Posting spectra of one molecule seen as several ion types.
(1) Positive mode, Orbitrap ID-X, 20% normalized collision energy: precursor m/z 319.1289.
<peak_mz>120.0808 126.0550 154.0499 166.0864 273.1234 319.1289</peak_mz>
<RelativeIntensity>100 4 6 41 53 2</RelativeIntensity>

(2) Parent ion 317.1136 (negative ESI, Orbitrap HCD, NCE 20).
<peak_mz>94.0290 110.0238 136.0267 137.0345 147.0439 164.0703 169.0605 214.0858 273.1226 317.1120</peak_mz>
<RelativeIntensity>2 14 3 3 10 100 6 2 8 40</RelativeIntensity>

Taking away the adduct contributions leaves 318.1216 from 319.1289 as [M+H]+; 318.1209 from 317.1136 as [M-H]-.
{"formula": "C16H18N2O5", "fragments": "from the [M-H]- precursor, 273.1226 C15H17N2O3-; 169.0605 C7H9N2O3-; 164.0703 C9H10NO2-; 147.0439 C9H7O2-; 110.0238 C5H4NO2-", "smiles": "COc1cc(CCC(=O)NC(Cc2ccccc2)C(=O)O)on1"}
